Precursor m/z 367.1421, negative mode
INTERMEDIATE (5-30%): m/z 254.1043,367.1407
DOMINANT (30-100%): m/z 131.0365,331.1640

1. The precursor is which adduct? [M+Cl]-
2. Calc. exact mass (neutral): 332.1736
3. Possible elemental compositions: C16H26F2N2OS (-2.1 ppm), C18H24N2O4 (-2.7 ppm), C9H26FN6O4P (-3.1 ppm), C10H26ClFN6O3 (-3.6 ppm); 18 CHNOPSFCl formulas within 5 ppm
4. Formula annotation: C18H24N2O4
5. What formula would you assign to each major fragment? 331.1640 C18H23N2O4-, 131.0365 C8H5NO-
6. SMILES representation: COc1ccc2cc(C(=O)NCC3(OCCO)CCCC3)[nH]c2c1
7. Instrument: Orbitrap ID-X
8. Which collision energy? merged NCE 15/20/60
